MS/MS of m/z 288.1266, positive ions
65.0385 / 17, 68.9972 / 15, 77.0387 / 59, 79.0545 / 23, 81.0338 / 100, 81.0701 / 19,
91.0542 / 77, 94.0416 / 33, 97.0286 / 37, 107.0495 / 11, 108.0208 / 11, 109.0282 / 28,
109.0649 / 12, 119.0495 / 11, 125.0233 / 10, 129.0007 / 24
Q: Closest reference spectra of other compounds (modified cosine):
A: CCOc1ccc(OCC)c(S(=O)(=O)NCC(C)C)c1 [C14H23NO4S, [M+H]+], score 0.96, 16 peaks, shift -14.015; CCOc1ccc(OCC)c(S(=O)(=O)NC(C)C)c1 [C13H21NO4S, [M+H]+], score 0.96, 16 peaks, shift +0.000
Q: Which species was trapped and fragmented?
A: [M+H]+
Q: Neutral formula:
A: C13H21NO4S
Q: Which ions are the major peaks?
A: 109.0649 C7H9O+; 91.0542 C7H7+; 77.0387 C6H5+
Q: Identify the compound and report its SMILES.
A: CCCNS(=O)(=O)c1cc(OCC)ccc1OCC
Q: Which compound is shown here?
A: 2,5-diethoxy-N-propylbenzene-1-sulfonamide
Q: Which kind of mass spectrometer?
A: Bruker timsTOF Pro 2
Q: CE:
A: 60 eV
Q: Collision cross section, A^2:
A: 164.2
